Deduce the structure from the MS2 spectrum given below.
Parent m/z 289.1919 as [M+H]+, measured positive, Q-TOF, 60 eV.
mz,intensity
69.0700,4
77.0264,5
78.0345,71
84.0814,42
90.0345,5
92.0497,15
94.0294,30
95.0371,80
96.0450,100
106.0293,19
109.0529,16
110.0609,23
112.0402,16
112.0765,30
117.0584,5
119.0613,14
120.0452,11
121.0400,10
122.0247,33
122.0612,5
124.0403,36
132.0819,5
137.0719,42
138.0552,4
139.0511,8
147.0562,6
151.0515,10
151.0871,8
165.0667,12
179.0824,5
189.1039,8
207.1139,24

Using [M+H]+, the arithmetic 289.1919 - 1.0073 gives 288.1846 Da for M.
Neutral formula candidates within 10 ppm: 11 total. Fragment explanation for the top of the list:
C17H24N2O2 +2.9 ppm, 100%
C12H25ClN6 +5.9 ppm, 48%
C10H21FN8O +8.3 ppm, 75%
Checked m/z 124.0403 again - fits C6H6NO2+ under C17H24N2O2, nothing fits under C10H21FN8O.
Most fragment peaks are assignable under C17H24N2O2, so it is kept (+2.9 ppm, RDBE 7).
What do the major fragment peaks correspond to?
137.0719 C7H9N2O+, loss of C10H16O
96.0450 C5H6NO+, loss of C12H19NO
95.0371 C5H5NO+, loss of C12H20NO
84.0814 C5H10N+, loss of C12H15NO2
78.0345 C5H4N+, loss of C12H21NO2
Spectrum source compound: CC1CCCN1C(=O)c1ccnc(OC2CCCCC2)c1, C17H24N2O2.
